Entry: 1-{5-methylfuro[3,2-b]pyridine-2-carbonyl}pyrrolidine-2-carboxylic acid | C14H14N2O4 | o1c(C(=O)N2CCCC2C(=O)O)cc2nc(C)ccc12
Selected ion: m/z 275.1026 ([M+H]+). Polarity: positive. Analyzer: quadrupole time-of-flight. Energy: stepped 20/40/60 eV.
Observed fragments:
mass/charge | RelativeIntensity | Annotation
77.0391 | 8 | 
79.0546 | 7 | 
104.0500 | 5 | C7H6N+
106.0659 | 14 | C7H8N+
134.0608 | 49 | C8H8NO+
162.0558 | 58 | C9H8NO2+
231.1138 | 51 | C13H15N2O2+
275.1036 | 100 | C14H15N2O4+
Collision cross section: 163.9
